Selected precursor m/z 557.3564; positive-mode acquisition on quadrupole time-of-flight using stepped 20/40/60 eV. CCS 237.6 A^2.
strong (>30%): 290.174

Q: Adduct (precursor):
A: [2M+Na]+
Q: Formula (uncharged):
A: C15H25NO3
